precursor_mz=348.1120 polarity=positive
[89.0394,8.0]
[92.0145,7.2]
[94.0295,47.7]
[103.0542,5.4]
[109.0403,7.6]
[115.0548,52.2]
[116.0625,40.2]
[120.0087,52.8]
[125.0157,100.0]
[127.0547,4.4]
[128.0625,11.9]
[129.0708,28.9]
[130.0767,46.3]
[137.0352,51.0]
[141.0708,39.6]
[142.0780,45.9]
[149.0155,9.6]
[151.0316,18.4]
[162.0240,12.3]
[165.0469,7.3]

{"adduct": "[M+H]+", "neutral_mass": "347.1037", "formula": "C17H18ClN3O3", "smiles": "NC(=O)c1c[nH]c(C(=O)N2CC(CO)C(c3ccc(Cl)cc3)C2)c1", "instrument": "Bruker timsTOF Pro 2", "collision_energy": "60 eV", "ccs": "190.4"}
